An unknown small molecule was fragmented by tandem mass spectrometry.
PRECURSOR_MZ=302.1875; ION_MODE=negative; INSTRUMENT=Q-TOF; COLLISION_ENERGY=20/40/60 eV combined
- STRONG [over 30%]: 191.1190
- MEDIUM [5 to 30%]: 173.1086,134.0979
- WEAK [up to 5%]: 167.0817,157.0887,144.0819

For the [M-H]- case the neutral comes to 302.1875 + 1.0073 = 303.1948 Da.
Formula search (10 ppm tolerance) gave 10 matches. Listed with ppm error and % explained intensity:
C17H25N3O2 +0.3 ppm, 96%
C12H26ClN7 +3.1 ppm, 17%
C10H22FN9O +5.4 ppm, 94%
C13H21N9 +9.2 ppm, 32%
Highest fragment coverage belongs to C17H25N3O2, which deviates by +0.3 ppm and has RDBE 7.
Assigned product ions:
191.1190 C11H15N2O-, loss of C6H9NO
173.1086 C11H13N2-, loss of C6H11NO2
157.0887 C11H11N-, loss of C6H13N2O2
144.0819 C10H10N-, loss of C7H14N2O2
134.0979 C9H12N-, loss of C8H12N2O2
Pieces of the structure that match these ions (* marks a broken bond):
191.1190 *NCC(=O)Nc1c(C)cc(C)cc1C
134.0979 *Nc1c(C)cc(C)cc1C
Assigned: 2-[(cyclopentylcarbamoyl)amino]-N-(2,4,6-trimethylphenyl)acetamide / C17H25N3O2 / Cc1cc(C)c(NC(=O)CNC(=O)NC2CCCC2)c(C)c1
